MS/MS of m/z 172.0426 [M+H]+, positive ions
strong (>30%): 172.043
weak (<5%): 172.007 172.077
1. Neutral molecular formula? C7H9NO2S
2. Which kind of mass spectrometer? Orbitrap ID-X
3. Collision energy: NCE 15
